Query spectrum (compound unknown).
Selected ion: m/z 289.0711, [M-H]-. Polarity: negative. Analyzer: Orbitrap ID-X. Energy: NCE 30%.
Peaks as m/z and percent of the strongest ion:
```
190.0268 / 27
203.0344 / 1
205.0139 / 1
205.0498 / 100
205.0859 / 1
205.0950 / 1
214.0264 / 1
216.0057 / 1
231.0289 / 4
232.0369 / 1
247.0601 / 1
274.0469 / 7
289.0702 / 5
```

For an [M-H]- ion, the uncharged species has mass 289.0711 + 1.0073 = 290.0784 Da.
Even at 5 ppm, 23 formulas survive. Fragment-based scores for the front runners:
C10H15ClN4O4 +0.7 ppm, 99%
C9H15N4O5P +1.3 ppm, 99%
C13H16F2O3S -1.5 ppm, 99%
C15H14O6 -2.3 ppm, 99%
C8H14N6O4S -4.6 ppm, 99%
Candidate C15H14O6 preferred (-2.3 ppm, RDBE 9); candidates such as C10H15ClN4O4 achieve the same coverage only with more heteroatom kinds.
Major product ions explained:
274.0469 C14H10O6-, loss of a methyl radical (CH3)
231.0289 C12H7O5-, loss of C3H6O
205.0498 C11H9O4-, loss of C4H4O2
190.0268 C10H6O4-, loss of C5H7O2
Likely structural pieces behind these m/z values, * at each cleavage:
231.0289 *Oc1cc2cc(O)cc(OC)c2c(O)c1C(*)=O
205.0498 *Oc1cc2cc(O)cc(OC)c2c(O)c1*
These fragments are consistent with O8-Demethylfonsecin B, C15H14O6 (COc1cc(O)cc2cc3c(c(O)c12)C(=O)CC(C)(O)O3).
Which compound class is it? Naphthopyrans / Naphthopyranones
